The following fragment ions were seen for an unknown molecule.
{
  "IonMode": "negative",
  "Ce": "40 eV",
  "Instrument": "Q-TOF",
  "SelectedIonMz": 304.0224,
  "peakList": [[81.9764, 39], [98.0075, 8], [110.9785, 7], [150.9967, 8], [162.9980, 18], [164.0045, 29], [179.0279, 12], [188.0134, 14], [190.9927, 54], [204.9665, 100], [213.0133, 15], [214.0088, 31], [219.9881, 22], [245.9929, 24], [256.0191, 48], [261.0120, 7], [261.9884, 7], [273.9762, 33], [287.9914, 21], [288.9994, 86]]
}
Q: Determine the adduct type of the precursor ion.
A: [M-H]-
Q: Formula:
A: C13H11N3O2S2
Q: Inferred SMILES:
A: COc1cccc2sc(NC(=O)c3csnc3C)nc12
